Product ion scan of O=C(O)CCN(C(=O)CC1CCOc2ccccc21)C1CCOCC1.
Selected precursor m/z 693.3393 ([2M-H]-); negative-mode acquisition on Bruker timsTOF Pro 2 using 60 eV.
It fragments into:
147.081	95
172.098	999
173.061	38
274.145	417
346.166	44
